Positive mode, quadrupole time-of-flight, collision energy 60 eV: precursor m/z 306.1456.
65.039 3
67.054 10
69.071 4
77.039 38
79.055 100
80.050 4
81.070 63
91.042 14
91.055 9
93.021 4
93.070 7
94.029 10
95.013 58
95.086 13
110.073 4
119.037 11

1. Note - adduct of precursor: [M+H]+
2. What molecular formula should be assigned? C15H19N3O4
3. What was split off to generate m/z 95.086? C8H9N3O4
4. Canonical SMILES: C=CC(C)(CCOC)C(=O)NCc1noc(-c2ccco2)n1
